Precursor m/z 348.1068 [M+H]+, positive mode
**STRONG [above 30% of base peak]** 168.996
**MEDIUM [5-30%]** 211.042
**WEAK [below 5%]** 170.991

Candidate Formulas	C18H18FNO3S (+1.1 ppm), C17H17NO7 (-2.8 ppm), C9H23FN5O2PS2 (-5.6 ppm), C12H23ClFNO5S (+7.4 ppm), C11H23FNO6PS (+7.9 ppm); 83 CHNOPSFCl formulas within 10 ppm
Formula	C18H18FNO3S
Rdbe	10
Groups	amide, sulfone, benzene ring, aryl fluoride
Smiles	CC(C)S(=O)(=O)c1ccccc1C(=O)N1CCc2ccc(F)cc21
Instrument	Bruker timsTOF Pro 2
Collision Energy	20 eV
Ccs	172.5
